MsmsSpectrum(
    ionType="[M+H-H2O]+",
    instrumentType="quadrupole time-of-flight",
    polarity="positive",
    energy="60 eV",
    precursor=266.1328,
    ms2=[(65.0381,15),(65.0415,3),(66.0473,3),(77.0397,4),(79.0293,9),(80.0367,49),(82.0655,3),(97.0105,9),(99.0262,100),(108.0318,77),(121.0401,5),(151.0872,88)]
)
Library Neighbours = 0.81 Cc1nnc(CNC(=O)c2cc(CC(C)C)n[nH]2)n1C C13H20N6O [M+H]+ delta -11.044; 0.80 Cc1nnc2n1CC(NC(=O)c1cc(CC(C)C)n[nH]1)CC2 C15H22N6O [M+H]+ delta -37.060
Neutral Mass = 283.1354
Formula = C13H21N3O2S
Precursor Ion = C13H20N3OS+
Fragments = 151.0872 C8H11N2O+; 121.0401 C6H5N2O+; 108.0318 C5H4N2O+; 99.0262 C5H7S+; 97.0105 C5H5S+; 80.0367 C4H4N2+; 79.0293 C4H3N2+; 65.0381 C5H5+
Smiles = CC(C)Cc1cc(C(=O)NCC2(O)CCSC2)[nH]n1
